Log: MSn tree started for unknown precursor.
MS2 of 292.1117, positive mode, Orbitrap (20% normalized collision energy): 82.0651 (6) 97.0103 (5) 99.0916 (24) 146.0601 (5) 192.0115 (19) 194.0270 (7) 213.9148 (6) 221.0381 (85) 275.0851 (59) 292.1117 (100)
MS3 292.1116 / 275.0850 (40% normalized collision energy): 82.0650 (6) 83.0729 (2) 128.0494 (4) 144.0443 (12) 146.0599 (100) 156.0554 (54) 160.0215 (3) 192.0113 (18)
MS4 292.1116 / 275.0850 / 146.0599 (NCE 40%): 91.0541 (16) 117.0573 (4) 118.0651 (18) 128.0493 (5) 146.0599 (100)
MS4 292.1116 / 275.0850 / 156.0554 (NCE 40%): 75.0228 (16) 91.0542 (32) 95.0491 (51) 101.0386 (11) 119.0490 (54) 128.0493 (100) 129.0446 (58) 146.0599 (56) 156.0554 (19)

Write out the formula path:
C14H18N3O2S+, minus H3N gives C14H15N2O2S+
Precursor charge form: [M+H]+. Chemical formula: C14H17N3O2S. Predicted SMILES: NC1CCN(S(=O)(=O)c2cccc3cnccc23)CC1.
